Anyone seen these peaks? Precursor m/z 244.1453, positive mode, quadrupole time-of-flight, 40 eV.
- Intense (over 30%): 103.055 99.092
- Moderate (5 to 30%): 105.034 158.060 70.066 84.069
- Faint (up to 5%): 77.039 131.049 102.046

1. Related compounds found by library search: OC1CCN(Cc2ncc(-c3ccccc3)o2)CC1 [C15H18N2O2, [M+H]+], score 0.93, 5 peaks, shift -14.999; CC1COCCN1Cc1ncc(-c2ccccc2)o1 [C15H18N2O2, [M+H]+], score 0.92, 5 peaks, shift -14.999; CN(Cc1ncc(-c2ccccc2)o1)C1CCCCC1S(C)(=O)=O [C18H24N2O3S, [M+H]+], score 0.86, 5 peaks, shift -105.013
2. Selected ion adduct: [M+H]+
3. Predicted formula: C14H17N3O
4. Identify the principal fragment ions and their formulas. 158.060 C10H8NO+; 99.092 C5H11N2+; 84.069 C4H8N2+; 77.039 C6H5+; 70.066 C4H8N+
5. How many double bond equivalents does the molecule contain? 8
6. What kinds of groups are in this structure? secondary amine; tertiary amine; benzene ring; piperazine
7. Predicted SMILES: c1ccc(-c2cnc(CN3CCNCC3)o2)cc1
